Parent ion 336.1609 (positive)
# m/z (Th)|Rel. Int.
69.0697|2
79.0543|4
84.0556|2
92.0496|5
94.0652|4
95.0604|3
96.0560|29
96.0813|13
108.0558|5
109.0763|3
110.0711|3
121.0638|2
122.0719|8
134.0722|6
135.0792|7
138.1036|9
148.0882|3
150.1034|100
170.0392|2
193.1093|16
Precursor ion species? [M+H]+. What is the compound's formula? C14H21N7OS. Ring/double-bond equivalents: 8. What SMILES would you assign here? CCCc1nnc(NC(=O)NCc2nnc3n2CCCCC3)s1. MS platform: Bruker timsTOF Pro 2. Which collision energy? 60 eV. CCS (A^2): 185.6.
